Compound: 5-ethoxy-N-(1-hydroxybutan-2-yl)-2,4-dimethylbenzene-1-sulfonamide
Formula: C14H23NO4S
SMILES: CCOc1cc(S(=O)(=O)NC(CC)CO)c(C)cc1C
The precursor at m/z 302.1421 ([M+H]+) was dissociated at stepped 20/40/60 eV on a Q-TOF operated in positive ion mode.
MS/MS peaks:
72.081 244 C4H10N+
77.039 484 C6H5+
79.054 30
91.055 285 C7H7+
93.071 105 C7H9+
103.055 116 C8H7+
107.050 114
121.066 999 C8H9O+
149.097 552 C10H13O+
150.104 328 C10H14O+
177.103 34
213.058 116 C10H13O3S+
230.086 41 C10H16NO3S+
302.142 39 C14H24NO4S+
Ion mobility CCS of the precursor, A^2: 169.6
